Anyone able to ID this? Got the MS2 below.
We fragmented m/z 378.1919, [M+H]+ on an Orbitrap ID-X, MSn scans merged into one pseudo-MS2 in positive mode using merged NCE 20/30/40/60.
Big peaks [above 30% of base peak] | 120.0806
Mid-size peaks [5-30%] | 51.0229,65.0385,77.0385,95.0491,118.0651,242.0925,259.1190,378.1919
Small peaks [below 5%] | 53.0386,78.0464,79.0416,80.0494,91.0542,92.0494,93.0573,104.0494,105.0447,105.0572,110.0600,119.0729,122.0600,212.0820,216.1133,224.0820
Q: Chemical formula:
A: C21H23N5O2
Q: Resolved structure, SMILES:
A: Cc1cnccc1CCNC(=O)Nc1cccc(-c2n[nH]c3c2COCC3)c1
